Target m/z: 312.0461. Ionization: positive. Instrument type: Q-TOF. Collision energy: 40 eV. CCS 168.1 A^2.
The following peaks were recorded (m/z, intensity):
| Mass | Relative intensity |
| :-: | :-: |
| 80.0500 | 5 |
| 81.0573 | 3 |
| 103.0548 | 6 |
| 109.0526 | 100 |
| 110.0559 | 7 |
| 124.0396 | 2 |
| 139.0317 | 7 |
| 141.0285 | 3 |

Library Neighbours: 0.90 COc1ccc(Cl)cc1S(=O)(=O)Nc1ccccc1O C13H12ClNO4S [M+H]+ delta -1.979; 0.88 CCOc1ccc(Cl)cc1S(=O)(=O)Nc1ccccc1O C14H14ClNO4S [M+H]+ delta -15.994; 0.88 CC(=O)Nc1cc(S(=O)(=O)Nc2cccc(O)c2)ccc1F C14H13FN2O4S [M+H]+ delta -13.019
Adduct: [M+H]+
Formula: C14H14ClNO3S
Precursor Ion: C14H15ClNO3S+
Smiles: Cc1cc(S(=O)(=O)Nc2cccc(O)c2)c(C)cc1Cl
